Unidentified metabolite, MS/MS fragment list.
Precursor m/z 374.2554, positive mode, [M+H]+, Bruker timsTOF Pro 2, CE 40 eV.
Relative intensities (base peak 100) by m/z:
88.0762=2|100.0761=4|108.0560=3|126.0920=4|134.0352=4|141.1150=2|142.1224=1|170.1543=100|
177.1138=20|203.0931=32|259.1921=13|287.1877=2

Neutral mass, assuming [M+H]+: 374.2554 - 1.0073 = 373.2481 Da.
20 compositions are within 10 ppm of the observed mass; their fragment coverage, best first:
C20H31N5O2 +0.9 ppm, 100%
C18H36N3O3P -3.5 ppm, 98%
C19H35NO6 +4.5 ppm, 96%
C20H31N5O2 is favoured by the fragmentation data (+0.9 ppm; RDBE 8).
Fragments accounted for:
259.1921 C15H23N4+, loss of C5H9NO2
203.0931 C10H11N4O+, loss of C10H21NO
177.1138 C9H13N4+, loss of C11H19NO2
170.1543 C10H20NO+, loss of C10H12N4O
126.0920 C7H12NO+, loss of C13H20N4O
Assign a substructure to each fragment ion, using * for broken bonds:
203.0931 *C(=O)Nc1ccc2nnc(C(C)C)n2c1
177.1138 *Nc1ccc2nnc(C(C)C)n2c1
170.1543 *C(C(CC)CC)N1CCOCC1
126.0920 *NC(=O)C(*)C(CC)CC
Record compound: 3-ethyl-2-(morpholin-4-yl)-N-[3-(propan-2-yl)-[1,2,4]triazolo[4,3-a]pyridin-6-yl]pentanamide [C20H31N5O2] CCC(CC)C(C(=O)Nc1ccc2nnc(C(C)C)n2c1)N1CCOCC1
